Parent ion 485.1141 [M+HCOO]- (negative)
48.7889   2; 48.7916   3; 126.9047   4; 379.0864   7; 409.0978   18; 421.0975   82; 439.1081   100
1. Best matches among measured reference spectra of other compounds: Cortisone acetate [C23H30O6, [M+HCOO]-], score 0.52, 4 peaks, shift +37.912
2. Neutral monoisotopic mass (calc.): 440.1164
3. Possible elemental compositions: C21H18ClFN6O2 (-1.1 ppm), C12H26ClFN4O8S (+3.4 ppm), C10H21Cl2F3N10O2 (-4.3 ppm), C19H17ClF4N6 (+4.5 ppm); 147 CHNOPSFCl formulas within 5 ppm
4. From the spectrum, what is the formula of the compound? C21H18ClFN6O2
5. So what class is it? Pyrimidines and pyrimidine derivatives
6. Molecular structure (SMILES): Cn1nccc1Nc1nccc(-c2ccn(C(CO)c3ccc(Cl)c(F)c3)c(=O)c2)n1
7. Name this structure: Ravoxertinib
8. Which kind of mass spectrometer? Orbitrap ID-X
9. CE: NCE 30
